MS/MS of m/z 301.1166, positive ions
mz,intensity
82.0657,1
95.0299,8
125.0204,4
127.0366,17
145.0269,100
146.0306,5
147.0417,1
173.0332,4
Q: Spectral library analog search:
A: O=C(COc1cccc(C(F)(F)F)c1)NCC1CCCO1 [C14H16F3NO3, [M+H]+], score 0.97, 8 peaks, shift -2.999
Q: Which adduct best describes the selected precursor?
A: [M+H]+
Q: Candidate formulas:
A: C14H15F3N2O2 (+2.5 ppm), C12H26ClO2PS (+4.5 ppm), C8H18ClFN6O3 (-6.6 ppm), C11H19F3N2O2S (-8.7 ppm); 41 CHNOPSFCl formulas within 10 ppm
Q: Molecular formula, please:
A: C14H15F3N2O2
Q: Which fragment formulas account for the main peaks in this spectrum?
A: 145.0269 C7H4F3+
Q: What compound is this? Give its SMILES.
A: O=C(COc1cccc(C(F)(F)F)c1)NC1C2CNCC21
Q: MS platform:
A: Bruker timsTOF Pro 2
Q: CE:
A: 60 eV
Q: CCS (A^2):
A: 179.0
